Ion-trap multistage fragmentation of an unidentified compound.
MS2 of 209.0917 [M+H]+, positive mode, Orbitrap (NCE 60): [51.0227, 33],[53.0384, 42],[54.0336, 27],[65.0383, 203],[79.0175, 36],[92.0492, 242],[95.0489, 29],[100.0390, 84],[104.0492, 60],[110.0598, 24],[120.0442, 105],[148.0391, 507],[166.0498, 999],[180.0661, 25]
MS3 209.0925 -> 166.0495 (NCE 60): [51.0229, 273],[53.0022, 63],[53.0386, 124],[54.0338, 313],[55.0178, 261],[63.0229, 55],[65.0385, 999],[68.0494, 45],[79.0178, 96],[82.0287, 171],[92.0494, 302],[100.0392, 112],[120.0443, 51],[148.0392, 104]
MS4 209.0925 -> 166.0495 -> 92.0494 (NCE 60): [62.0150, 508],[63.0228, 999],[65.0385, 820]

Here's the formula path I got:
C10H13N2O3+ -(C2H5N)-> C8H8NO3+ -(C2H2O3)-> C6H6N+
Assigned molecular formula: C10H12N2O3. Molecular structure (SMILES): COC(=O)c1c[nH]c2c(c1=O)CNCC2.
